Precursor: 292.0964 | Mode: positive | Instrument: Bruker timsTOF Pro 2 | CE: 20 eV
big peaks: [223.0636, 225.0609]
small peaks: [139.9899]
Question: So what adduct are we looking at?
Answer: [M+H]+
Question: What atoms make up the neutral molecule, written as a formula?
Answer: C13H14ClN5O
Question: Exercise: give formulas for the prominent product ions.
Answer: 223.0636 C11H12ClN2O+
Question: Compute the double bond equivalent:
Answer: 9
Question: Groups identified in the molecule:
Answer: amide, pyridine, pyrrolidine, aryl chloride
Question: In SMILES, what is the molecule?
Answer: c1cnnn1CC1CCCN1C(=O)c1ccc(Cl)cn1
